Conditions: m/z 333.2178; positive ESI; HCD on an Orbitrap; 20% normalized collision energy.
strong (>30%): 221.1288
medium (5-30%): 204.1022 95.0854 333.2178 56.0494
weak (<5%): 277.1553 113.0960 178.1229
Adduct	[M+H]+
Formula	C19H28N2O3
Smiles	CC1(C)CC(NC(=O)N2CCC(c3ccc(O)cc3)CC2)CCO1
